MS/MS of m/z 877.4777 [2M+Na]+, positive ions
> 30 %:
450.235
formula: C22H32F3N3O2
instrument: Bruker timsTOF Pro 2
collision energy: 20 eV
ccs: 286.8
